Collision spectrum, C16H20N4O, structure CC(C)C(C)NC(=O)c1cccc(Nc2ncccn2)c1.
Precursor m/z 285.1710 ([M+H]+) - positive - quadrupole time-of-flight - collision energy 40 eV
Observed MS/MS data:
170.072[1000]
198.067[445]
172.088[408]
143.061[35]
130.065[31]
93.057[21]
CCS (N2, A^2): 175.1
